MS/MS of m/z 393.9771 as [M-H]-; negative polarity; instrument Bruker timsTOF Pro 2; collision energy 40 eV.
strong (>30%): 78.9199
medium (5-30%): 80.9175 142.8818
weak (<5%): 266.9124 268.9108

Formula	C13H15BrFNO5S
Diagnostic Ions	78.9199 = bromide
Rdbe	6
Smiles	COc1ccc(Br)c(S(=O)(=O)N2C(C)CCC2C(=O)O)c1F
